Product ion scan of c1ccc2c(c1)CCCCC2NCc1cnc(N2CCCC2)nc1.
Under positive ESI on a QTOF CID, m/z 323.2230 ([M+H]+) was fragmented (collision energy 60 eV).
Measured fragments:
{"peaks": [[68.050,31,"C4H6N+"],[70.066,26,"C4H8N+"],[95.061,34,"C5H7N2+"],[108.056,56,"C5H6N3+"],[117.071,19,"C9H9+"],[135.093,30],[150.102,19,"C8H12N3+"],[164.119,100,"C9H14N3+"]]}
